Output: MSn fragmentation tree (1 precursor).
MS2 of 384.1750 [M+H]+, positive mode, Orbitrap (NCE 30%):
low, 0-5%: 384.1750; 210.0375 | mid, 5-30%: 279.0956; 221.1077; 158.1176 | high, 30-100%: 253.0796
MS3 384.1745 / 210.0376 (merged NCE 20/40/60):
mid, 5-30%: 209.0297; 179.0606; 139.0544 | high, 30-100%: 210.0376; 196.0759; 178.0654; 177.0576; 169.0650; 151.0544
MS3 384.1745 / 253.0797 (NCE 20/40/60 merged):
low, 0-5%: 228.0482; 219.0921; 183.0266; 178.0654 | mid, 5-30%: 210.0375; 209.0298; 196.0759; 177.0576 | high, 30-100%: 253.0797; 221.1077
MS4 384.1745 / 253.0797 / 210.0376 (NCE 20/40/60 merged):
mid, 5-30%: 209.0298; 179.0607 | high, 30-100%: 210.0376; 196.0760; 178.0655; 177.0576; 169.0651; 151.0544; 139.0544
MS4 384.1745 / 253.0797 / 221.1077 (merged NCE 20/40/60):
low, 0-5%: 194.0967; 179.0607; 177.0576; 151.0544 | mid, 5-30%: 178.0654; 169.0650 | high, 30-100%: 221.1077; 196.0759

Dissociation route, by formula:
C21H26N3O2S+, minus C8H18N2O2 gives C13H8NS+
C21H26N3O2S+, minus C6H13NO2 gives C15H13N2S+, minus C2H5N gives C13H8NS+
C21H26N3O2S+, minus C6H13NO2 gives C15H13N2S+, minus S gives C15H13N2+
Formula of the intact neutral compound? C21H25N3O2S
Write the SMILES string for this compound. c1ccc2c(c1)C(N1CCN(CCOCCO)CC1)=Nc1ccccc1S2
Compound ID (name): quetiapine
